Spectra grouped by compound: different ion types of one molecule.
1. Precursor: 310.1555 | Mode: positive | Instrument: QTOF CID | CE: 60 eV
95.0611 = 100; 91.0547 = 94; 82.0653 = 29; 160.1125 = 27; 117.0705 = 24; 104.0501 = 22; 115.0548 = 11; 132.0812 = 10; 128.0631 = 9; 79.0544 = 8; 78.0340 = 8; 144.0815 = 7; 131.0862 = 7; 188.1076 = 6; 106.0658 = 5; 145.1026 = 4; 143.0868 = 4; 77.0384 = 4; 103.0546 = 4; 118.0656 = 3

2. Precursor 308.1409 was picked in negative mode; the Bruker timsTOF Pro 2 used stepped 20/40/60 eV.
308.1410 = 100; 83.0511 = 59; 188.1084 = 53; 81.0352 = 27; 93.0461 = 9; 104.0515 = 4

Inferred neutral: 309.1482 from 310.1555 as [M+H]+; 309.1482 from 308.1409 as [M-H]-
- Which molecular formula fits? C18H19N3O2
- What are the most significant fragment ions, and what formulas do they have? from the [M-H]- precursor, 188.1084 C12H14NO-, 104.0515 C7H6N-, 93.0461 C5H5N2-, 83.0511 C5H7O-, 81.0352 C5H5O-
- SMILES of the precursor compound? O=C(Nc1ccncc1)C(c1ccccc1)N1CCCCC1=O
